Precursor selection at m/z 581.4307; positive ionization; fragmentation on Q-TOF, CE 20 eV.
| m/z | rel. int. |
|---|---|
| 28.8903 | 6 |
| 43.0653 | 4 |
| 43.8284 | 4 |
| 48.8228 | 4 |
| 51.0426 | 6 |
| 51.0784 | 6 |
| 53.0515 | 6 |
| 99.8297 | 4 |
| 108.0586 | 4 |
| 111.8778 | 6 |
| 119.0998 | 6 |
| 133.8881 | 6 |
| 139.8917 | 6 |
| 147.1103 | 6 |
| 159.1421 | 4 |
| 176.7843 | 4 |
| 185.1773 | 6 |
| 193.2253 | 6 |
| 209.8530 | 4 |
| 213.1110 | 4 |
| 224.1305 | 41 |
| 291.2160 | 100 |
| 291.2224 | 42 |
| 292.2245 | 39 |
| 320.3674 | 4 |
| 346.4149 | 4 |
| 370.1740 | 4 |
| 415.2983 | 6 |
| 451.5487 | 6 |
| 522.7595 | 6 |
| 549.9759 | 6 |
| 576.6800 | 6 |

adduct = [2M+H]+
neutral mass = 290.2107
formula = C16H26N4O
fragments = 291.2160 C16H27N4O+
smiles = CC(C)(C)n1cnc(C(=O)N2CCCC23CCCCC3)n1
